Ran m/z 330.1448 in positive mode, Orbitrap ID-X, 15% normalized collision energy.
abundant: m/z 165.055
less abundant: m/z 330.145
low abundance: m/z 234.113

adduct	[M+H]+
neutral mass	329.1376
candidate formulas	C17H19N3O4 (-0.1 ppm), C17H25ClFNS (-1.5 ppm), C10H19N9O2S (-2.2 ppm), C13H23F3NO3P (+2.3 ppm), C12H20ClN7O2 (+2.5 ppm); 23 CHNOPSFCl formulas within 5 ppm
formula	C17H19N3O4
fragments	165.055 C9H9O3+
smiles	COc1ccc(C(=O)N2CCC(Oc3ncccn3)C2)c(OC)c1
